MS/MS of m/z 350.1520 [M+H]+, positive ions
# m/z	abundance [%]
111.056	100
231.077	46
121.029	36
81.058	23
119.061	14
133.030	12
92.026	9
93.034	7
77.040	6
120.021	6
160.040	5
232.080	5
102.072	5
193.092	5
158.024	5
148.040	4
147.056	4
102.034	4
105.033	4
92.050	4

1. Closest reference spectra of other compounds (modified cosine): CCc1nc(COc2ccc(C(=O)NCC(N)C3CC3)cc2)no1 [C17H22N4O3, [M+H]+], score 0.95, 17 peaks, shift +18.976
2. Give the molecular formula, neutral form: C17H20FN3O4
3. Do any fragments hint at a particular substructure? 105.033 = benzoyl
4. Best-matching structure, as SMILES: CCc1nc(COc2ccc(C(=O)N3CC(F)CC3CO)cc2)no1
5. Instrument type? Bruker timsTOF Pro 2
6. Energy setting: 60 eV
7. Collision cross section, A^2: 189.1
